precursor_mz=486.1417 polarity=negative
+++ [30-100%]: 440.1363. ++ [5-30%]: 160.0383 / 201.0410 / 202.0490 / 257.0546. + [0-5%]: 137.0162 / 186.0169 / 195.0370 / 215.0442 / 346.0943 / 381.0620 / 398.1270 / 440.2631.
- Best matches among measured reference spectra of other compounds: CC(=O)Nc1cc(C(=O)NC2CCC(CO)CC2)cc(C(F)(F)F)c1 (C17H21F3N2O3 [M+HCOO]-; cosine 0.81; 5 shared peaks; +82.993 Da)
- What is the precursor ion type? [M+HCOO]-
- Deduce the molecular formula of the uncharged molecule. C21H23ClF3N3O2
- Annotate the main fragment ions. 440.1363 C21H22ClF3N3O2-; 257.0546 C11H8F3N2O2-; 202.0490 C9H7F3NO-; 160.0383 C7H5F3N-
- Notes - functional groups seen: amide, tertiary amine, benzene ring, trifluoromethyl, aryl chloride
- Candidate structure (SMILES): CC(=O)Nc1cc(C(=O)NCC(CN(C)C)c2ccc(Cl)cc2)cc(C(F)(F)F)c1
- Annotated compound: N-[2-(4-chlorophenyl)-3-(dimethylamino)propyl]-3-acetamido-5-(trifluoromethyl)benzamide
- Instrument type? Bruker timsTOF Pro 2
- Energy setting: stepped 20/40/60 eV
- CCS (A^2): 215.3
